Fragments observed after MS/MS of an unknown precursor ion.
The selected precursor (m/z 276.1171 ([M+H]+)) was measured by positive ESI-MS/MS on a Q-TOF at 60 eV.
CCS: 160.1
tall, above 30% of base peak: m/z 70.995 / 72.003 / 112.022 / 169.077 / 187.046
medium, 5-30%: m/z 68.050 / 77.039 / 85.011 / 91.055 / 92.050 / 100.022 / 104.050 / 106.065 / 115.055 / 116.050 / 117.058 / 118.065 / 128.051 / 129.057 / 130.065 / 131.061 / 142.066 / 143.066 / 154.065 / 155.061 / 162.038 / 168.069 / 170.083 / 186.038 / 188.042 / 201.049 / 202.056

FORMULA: C14H17N3OS
SMILES: CCNC(=O)c1cccc(NCc2nc(C)cs2)c1
